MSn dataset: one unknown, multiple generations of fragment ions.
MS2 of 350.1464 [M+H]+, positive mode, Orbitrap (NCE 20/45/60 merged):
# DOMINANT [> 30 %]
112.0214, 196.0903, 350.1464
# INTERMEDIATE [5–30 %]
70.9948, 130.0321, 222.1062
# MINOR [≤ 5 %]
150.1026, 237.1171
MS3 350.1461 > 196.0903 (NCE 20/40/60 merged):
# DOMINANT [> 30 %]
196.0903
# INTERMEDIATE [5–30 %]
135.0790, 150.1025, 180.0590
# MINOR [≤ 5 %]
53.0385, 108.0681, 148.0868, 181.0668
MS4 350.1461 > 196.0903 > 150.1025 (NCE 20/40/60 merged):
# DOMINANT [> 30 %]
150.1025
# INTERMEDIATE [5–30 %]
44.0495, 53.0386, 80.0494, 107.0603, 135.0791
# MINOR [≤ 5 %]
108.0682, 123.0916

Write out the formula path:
C16H24N5S2+ -(C7H10N2S)-> C9H14N3S+ -(CH2S)-> C8H12N3+
{"formula": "C16H23N5S2", "smiles": "c1sc(C)nc1CN1CCN(c2cc(CC)nc(SC)n2)CC1"}
